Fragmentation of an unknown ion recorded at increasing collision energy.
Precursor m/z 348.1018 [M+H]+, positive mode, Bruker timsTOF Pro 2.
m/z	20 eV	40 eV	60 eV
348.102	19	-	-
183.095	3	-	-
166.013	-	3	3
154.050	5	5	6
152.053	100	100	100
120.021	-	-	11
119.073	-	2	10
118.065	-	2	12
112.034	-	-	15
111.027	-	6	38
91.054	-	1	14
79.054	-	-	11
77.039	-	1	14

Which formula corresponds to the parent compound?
C16H17N3O4S
Best-matching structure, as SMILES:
c1ccc([N+](=O)[O-])c(O)c1C(=O)N(C)Cc1nc2c(s1)CCCC2
